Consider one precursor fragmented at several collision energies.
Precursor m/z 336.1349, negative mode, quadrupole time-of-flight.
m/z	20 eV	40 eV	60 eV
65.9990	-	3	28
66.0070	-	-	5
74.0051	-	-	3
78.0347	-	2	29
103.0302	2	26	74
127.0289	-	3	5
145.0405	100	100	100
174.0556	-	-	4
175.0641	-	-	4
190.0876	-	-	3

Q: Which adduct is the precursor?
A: [M-H]-
Q: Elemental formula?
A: C19H19N3O3
Q: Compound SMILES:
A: c1(-c2cccnc2)cc(C(=O)Nc2cc(C(C)(C)C)ccc2O)no1
